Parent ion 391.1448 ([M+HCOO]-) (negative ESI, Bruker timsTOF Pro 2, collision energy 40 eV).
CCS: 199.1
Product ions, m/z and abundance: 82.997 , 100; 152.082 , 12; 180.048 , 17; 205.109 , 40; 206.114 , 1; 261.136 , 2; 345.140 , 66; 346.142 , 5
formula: C17H22N4O2S
name: N-[1-(3-ethyl-1-methyl-1H-pyrazole-5-carbonyl)piperidin-4-yl]thiophene-3-carboxamide
smiles: CCc1cc(C(=O)N2CCC(NC(=O)c3ccsc3)CC2)n(C)n1
